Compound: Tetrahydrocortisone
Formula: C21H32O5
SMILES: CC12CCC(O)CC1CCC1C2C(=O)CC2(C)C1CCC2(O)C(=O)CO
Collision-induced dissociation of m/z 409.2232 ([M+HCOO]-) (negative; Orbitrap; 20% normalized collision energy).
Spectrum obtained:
44.9979 158
305.2114 42 C19H29O3-
331.1902 119 C20H27O4-
333.2059 999 C20H29O4-
345.2057 23 C21H29O4-
363.2163 72 C21H31O5-
409.2219 205
